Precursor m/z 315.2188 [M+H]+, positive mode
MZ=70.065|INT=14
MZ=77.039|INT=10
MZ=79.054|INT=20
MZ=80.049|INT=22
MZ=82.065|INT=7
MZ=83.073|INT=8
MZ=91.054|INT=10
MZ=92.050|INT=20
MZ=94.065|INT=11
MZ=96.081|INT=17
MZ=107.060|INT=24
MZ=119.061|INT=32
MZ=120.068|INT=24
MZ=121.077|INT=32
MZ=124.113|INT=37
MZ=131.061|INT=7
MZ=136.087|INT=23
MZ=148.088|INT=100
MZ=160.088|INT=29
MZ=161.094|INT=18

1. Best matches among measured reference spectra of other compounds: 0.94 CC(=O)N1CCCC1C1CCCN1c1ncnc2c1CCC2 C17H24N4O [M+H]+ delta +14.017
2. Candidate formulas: C16H31N2O2P (-2.5 ppm), C18H26N4O (+2.7 ppm), C8H27FN10S (-3.1 ppm), C17H31ClN2O (-3.1 ppm), C15H30N4OS (-8.0 ppm); 13 CHNOPSFCl formulas within 10 ppm
3. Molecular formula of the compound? C18H26N4O
4. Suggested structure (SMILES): CCC(=O)N1CCCC1C1CCCN1c1ncnc2c1CCC2
5. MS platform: Bruker timsTOF Pro 2
6. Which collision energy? 60 eV
7. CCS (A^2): 172.2
